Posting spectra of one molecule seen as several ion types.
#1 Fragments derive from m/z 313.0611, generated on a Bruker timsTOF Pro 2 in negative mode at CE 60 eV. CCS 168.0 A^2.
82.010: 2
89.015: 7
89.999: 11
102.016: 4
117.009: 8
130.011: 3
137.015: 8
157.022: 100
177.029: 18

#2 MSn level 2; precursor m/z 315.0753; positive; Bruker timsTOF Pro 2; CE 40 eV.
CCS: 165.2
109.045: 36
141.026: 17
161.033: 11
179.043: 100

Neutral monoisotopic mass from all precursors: 314.0684 from 313.0611 as [M-H]-, 314.0680 from 315.0753 as [M+H]+.
Q: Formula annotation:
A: C14H10F4N2O2
Q: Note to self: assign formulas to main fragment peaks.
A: from the [M-H]- precursor, 177.029 C6H4F3N2O-, 157.022 C6H3F2N2O-, 137.015 C6H2FN2O-, 117.009 C6HN2O-, 89.999 C5NO-
Q: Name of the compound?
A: 2-(4-fluorophenyl)-N-[2-oxo-5-(trifluoromethyl)-1,2-dihydropyridin-3-yl]acetamide
Q: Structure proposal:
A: O=C(Cc1ccc(F)cc1)Nc1cc(C(F)(F)F)c[nH]c1=O
